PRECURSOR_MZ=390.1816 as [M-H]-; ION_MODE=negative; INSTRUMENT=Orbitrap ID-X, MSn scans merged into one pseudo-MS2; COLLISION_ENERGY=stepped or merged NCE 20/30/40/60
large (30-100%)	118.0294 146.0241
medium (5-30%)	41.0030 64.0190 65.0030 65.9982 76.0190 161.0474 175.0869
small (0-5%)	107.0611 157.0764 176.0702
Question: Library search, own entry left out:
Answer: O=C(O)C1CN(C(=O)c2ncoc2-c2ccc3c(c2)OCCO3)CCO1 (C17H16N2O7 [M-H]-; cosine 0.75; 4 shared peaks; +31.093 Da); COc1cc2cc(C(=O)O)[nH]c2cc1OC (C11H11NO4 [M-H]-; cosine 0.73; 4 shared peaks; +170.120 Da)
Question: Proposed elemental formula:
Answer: C23H25N3O3
Question: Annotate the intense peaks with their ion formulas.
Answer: 175.0869 C10H11N2O-, 65.9982 C3NO-, 65.0030 C4HO-, 64.0190 C4H2N-, 41.0030 C2HO-
Question: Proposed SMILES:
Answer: c1cc(OC)c(OC)cc1C1C(CC)=Nc2ccccc2N=C1NC(=O)C1CC1
